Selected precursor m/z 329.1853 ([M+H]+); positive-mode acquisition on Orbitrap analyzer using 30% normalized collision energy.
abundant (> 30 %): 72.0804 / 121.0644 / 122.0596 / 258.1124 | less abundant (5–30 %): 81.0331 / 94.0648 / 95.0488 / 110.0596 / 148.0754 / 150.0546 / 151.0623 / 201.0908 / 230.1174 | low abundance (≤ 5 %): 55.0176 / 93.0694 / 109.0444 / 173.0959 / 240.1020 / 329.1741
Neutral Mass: 328.1787
Precursor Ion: C19H25N2O3+
Neutral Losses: C4H9N (pyrrolidine) to 258.1124
Formula: C19H24N2O3
Groups: amide; tertiary amine; benzene ring; pyrrolidine; furan
Smiles: Cc1ccc(OCC(=O)NCC(c2ccco2)N2CCCC2)cc1
